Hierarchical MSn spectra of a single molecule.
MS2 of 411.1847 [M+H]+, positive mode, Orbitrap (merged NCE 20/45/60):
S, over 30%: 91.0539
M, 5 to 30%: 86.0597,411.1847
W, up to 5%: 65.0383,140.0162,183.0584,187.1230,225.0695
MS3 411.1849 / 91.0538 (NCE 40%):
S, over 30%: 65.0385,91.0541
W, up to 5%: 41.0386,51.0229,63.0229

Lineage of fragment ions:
C22H27N4O2S+, minus C15H20N4O2S gives C7H7+
What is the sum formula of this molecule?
C22H26N4O2S
Candidate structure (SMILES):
n1c(C)c(C2COCCN2C(=O)CCc2cncs2)c(C)n1Cc1ccccc1
